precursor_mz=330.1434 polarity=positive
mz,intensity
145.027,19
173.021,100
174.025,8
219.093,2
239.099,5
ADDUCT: [M+H]+
FORMULA: C15H18F3N3O2
SMILES: CCNC(=O)N1CCN(C(=O)c2ccccc2C(F)(F)F)CC1
NAME: N-ethyl-4-[2-(trifluoromethyl)benzoyl]piperazine-1-carboxamide
INSTRUMENT: Bruker timsTOF Pro 2
COLLISION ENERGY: 40 eV
